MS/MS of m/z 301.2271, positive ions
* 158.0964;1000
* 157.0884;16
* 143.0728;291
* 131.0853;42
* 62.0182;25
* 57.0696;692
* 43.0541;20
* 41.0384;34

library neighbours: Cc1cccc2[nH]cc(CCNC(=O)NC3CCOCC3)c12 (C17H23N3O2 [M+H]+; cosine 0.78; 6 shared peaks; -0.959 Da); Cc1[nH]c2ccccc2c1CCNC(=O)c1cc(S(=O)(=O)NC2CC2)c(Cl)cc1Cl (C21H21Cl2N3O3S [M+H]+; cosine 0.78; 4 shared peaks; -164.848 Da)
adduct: [M+H]+
formula: C19H28N2O
precursor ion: C19H29N2O+
fragments: 158.0964 C11H12N+, 143.0728 C10H9N+, 57.0696 C4H9+, 41.0384 C3H5+
diagnostic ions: 57.0696 = butyl cation
smiles: CCCC(CCC)C(=O)NCCc1c[nH]c2ccc(C)cc12
instrument: Orbitrap ID-X
collision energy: 60% (normalized)
